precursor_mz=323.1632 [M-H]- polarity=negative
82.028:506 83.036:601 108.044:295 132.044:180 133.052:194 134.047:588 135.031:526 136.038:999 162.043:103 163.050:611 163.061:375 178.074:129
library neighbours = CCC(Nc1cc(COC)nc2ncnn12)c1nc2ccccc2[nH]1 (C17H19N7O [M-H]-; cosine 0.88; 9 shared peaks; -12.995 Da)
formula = C17H20N6O
name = 5-(methoxymethyl)-N-[(1,2,3,4-tetrahydroquinolin-2-yl)methyl]-[1,2,4]triazolo[1,5-a]pyrimidin-7-amine
smiles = COCc1cc(NCC2CCc3ccccc3N2)n2ncnc2n1
instrument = Bruker timsTOF Pro 2
collision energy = 60 eV
ccs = 185.7
